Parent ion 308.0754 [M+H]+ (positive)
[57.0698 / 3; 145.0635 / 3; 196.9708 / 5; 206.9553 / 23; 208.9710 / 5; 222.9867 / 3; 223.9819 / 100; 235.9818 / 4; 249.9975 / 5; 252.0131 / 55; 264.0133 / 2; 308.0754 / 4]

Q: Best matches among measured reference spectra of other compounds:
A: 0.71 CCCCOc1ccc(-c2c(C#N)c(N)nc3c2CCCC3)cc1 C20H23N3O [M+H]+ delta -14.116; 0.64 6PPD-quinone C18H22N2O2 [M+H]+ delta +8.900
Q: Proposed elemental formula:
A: C14H18BrN3
Q: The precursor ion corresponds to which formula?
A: C14H19BrN3+
Q: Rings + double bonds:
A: 7
Q: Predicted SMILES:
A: CCCCN(CC)c1ncnc2ccc(Br)cc12
Q: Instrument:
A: Orbitrap ID-X
Q: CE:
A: NCE 60%
